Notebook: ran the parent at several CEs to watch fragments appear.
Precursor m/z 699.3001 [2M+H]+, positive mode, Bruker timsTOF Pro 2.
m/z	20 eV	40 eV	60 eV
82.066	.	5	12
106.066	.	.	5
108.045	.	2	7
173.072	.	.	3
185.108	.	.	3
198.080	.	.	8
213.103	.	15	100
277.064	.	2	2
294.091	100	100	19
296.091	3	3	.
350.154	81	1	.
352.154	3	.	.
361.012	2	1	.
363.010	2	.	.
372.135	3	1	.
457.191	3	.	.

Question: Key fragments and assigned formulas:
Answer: 213.103 C13H13N2O+, 82.066 C5H8N+
Question: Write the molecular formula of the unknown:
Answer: C17H23N3O3S
Question: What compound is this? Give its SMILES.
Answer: C(C)(C)(C)NS(=O)(=O)c1cc(NC(=O)c2[nH]ccc2C)ccc1C
